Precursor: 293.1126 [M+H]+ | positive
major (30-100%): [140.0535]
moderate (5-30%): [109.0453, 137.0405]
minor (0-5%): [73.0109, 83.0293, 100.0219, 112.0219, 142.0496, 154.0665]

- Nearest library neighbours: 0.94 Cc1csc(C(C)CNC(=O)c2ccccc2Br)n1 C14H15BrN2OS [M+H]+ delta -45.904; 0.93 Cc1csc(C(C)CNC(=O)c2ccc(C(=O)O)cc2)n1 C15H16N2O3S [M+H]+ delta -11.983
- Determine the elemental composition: C15H17FN2OS
- Structure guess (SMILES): C(NC(=O)c1cc(C)ccc1F)C(C)c1nc(C)cs1
- MS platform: Bruker timsTOF Pro 2
- CE: 40 eV
- CCS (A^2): 165.9
